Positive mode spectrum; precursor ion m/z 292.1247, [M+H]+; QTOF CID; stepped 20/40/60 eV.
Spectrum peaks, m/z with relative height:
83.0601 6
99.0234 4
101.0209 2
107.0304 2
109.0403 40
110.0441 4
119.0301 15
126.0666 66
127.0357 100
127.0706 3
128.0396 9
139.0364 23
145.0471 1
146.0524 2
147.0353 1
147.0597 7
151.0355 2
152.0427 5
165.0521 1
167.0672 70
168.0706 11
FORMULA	C15H15F2N3O
SMILES	Cn1cc(C(=O)NC2(c3ccc(F)cc3F)CCC2)cn1
NAME	N-[1-(2,4-difluorophenyl)cyclobutyl]-1-methyl-1H-pyrazole-4-carboxamide
